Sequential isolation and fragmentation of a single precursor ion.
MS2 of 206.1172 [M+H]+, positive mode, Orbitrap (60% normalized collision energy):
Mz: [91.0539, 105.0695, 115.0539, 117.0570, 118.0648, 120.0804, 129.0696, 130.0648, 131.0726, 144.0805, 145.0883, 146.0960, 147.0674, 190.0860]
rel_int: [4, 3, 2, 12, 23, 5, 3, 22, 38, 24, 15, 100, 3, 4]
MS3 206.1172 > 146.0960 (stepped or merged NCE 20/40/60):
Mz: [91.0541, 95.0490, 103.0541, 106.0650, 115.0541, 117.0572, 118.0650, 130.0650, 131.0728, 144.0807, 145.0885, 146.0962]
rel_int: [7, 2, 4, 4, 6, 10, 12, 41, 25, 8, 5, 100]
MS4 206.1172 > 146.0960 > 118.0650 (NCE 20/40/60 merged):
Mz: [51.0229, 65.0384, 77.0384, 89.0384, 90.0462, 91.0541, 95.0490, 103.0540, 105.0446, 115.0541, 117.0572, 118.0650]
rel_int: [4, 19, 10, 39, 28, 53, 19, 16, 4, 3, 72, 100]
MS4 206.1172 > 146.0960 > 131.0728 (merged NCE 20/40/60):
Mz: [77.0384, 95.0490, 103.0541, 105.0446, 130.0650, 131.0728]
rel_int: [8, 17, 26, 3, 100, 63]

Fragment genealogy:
C12H16NO2+ -(C2H4O2)-> C10H12N+ -(C2H4)-> C8H8N+
C12H16NO2+ -(C2H4O2)-> C10H12N+ -(CH3)-> C9H9N+
Formula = C12H15NO2
Smiles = CN(C)c1ccc(C2(C(=O)O)CC2)cc1
